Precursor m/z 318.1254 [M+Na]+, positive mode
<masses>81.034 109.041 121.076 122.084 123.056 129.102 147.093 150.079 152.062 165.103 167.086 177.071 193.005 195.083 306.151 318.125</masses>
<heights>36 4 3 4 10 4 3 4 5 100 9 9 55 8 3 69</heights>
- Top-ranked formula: C14H21N3O2S
- PRECURSOR_FORMULA: C14H21N3NaO2S+
- Name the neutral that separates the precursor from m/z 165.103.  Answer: C5H8NNaOS
- Rings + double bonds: 6
- SMILES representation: C1CCN(C(=O)Nc2nc(COC)cs2)C1C1CCC1
- Instrument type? Bruker timsTOF Pro 2
- Which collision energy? 20/40/60 eV combined
- Collision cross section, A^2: 175.7
